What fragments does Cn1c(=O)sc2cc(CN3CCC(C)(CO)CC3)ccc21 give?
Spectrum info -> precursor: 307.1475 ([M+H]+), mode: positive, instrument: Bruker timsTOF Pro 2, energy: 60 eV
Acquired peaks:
peak_list <- data.frame(masses = c(79.0554, 121.0114, 123.0271, 148.0224, 149.0299, 150.0376, 178.0327),
  heights = c(2, 3, 6, 9, 100, 73, 16),
  ann = c("C6H7+", NA, NA, "C8H6NS+", "C8H7NS+", "C8H8NS+", "C9H8NOS+"))
